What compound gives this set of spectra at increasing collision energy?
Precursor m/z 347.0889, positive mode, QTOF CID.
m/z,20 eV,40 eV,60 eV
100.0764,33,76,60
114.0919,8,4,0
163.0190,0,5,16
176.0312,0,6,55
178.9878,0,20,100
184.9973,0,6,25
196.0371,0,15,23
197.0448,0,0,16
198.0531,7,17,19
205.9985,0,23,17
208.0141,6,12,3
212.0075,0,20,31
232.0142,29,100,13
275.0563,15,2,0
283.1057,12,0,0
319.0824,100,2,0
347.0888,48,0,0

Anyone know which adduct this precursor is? [M+H]+. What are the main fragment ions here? 178.9878 C7H3ClF3+, 100.0764 C5H10NO+. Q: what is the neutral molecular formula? C14H14ClF3N4O. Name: 4-({1-[2-chloro-5-(trifluoromethyl)phenyl]-1H-1,2,3-triazol-4-yl}methyl)morpholine. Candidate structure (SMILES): FC(F)(F)c1ccc(Cl)c(-n2cc(CN3CCOCC3)nn2)c1.
